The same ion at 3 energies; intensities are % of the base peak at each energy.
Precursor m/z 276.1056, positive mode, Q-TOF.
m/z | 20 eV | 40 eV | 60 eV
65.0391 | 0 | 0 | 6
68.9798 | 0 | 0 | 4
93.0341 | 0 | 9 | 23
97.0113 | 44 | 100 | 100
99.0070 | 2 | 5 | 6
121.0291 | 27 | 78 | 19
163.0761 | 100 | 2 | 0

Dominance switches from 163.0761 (C10H11O2+) to 97.0113 (C5H5S+) across the collision energy range.
adduct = [M+H]+
fragments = 163.0761 C10H11O2+; 121.0291 C7H5O2+; 97.0113 C5H5S+; 93.0341 C6H5O+
formula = C15H17NO2S
smiles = CC(C)Oc1ccc(C(=O)NCc2cccs2)cc1
